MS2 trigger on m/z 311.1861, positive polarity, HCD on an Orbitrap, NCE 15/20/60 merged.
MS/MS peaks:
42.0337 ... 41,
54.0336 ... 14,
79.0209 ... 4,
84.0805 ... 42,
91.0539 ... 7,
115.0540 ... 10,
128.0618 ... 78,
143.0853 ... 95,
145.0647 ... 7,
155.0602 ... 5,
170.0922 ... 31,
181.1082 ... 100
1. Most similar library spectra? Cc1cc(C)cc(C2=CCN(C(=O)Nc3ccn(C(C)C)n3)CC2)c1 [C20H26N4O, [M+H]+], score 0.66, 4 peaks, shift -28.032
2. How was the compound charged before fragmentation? [M+H]+
3. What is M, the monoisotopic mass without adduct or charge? 310.1794
4. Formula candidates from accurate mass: C14H27FO6 (-1.1 ppm), C18H22N4O (-1.7 ppm), C17H26O5 (+2.6 ppm), C11H19FN10 (+3.2 ppm); 11 CHNOPSFCl formulas within 5 ppm
5. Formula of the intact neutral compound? C18H22N4O
6. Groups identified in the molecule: amide; benzene ring
7. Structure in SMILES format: Cc1c(C(=O)N2CC=C(c3ccccc3)CC2)nnn1C(C)C
